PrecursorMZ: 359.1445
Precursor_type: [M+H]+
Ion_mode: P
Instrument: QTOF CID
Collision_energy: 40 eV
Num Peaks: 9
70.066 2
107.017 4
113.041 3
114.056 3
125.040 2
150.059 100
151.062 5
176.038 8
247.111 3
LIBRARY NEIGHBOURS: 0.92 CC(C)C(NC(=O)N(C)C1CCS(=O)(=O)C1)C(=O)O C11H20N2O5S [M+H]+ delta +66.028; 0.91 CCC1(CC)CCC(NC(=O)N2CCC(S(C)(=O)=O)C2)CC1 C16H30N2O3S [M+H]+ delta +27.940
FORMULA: C16H23FN2O4S
SMILES: CCC(CNC(=O)N1CCS(=O)(=O)CC1C)Oc1cccc(F)c1
